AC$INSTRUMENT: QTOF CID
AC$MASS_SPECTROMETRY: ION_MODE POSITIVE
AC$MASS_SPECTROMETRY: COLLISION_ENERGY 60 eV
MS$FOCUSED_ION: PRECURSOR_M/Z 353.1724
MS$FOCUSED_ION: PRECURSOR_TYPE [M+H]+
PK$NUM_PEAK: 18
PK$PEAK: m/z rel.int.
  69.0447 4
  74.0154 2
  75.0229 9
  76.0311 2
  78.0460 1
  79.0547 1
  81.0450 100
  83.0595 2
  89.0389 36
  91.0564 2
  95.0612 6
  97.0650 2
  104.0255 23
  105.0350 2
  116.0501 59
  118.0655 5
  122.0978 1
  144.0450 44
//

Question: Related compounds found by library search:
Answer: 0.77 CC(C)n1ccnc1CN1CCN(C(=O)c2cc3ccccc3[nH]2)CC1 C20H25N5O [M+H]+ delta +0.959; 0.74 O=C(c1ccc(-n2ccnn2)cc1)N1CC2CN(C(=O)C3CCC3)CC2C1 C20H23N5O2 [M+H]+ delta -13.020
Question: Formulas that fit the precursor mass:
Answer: C18H20N6O2 (+1.0 ppm), C13H21ClN10 (+3.4 ppm), C22H24O4 (-6.6 ppm), C16H30Cl2N2O2 (-9.4 ppm); 60 CHNOPSFCl formulas within 10 ppm
Question: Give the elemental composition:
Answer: C18H20N6O2
Question: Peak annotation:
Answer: 144.0450 C9H6NO+; 116.0501 C8H6N+; 81.0450 C4H5N2+
Question: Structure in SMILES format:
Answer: O=C(NC1CC(Cn2ccnc2)CC1O)c1ccc(-n2ccnn2)cc1
